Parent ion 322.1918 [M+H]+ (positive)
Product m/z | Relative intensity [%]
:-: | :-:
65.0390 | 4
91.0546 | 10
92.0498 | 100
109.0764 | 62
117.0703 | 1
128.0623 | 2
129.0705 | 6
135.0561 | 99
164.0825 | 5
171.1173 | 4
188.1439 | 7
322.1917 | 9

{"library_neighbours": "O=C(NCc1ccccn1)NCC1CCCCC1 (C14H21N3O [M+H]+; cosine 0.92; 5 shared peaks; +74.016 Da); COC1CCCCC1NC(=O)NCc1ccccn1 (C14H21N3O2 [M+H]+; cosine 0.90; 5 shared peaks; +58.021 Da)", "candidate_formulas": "C20H23N3O (+1.3 ppm), C10H21F2N9O (+2.5 ppm), C13H20FN9 (+6.1 ppm), C15H29FNO3P (-7.4 ppm), C17H27N3OS (-9.2 ppm); 17 CHNOPSFCl formulas within 10 ppm", "formula": "C20H23N3O", "name": "6-phenyl-N-[(pyridin-2-yl)methyl]-7-azabicyclo[4.2.0]octane-7-carboxamide", "smiles": "N1(C(=O)NCc2ccccn2)CC2CCCCC21c1ccccc1", "instrument": "Bruker timsTOF Pro 2", "collision_energy": "20/40/60 eV combined", "ccs": "173.6"}
